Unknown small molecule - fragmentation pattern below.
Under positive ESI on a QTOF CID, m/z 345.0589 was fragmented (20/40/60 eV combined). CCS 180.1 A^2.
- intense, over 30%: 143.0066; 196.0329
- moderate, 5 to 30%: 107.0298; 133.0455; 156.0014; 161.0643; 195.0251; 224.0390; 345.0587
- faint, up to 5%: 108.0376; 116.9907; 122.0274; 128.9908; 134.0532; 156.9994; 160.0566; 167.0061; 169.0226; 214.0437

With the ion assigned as [M+H]+, the free molecule has mass 345.0589 - 1.0073 = 344.0516.
126 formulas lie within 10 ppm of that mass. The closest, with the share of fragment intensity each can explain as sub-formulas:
C8H11F3N6O4S +0.5 ppm, 100%
C13H14ClFN4O2S +1.8 ppm, 100%
C8H9ClF4N8O -2.2 ppm, 100%
Fragments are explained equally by C13H14ClFN4O2S and C8H11F3N6O4S; identified formula C13H14ClFN4O2S (+1.8 ppm, RDBE 8).
Sub-formulas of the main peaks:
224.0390 C10H8ClFN3+, loss of C3H7NO2S
128.9908 C6H3ClF+, loss of C7H12N4O2S
108.0376 C7H5F+, loss of C6H10ClN4O2S
107.0298 C7H4F+, loss of C6H11ClN4O2S
Assigned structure O=S(=O)(NCc1cn(Cc2ccc(Cl)c(F)c2)nn1)C1CC1; molecular formula C13H14ClFN4O2S.
